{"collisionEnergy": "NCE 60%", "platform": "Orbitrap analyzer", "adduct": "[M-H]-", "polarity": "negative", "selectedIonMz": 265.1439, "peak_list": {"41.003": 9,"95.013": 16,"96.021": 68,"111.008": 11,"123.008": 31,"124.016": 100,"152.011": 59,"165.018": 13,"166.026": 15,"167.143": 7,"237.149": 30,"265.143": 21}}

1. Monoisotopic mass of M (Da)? 266.1518
2. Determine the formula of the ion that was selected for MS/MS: C15H21O4-
3. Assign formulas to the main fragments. 237.149 C14H21O3-, 166.026 C8H6O4-, 165.018 C8H5O4-, 152.011 C7H4O4-, 124.016 C6H4O3-, 123.008 C6H3O3-, 96.021 C5H4O2-, 95.013 C5H3O2-
4. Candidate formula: C15H22O4
5. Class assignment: Organooxygen compounds
6. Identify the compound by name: Homoembelin
7. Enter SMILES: C1(O)=CC(=O)C(O)=C(CCCCCCCCC)C1=O
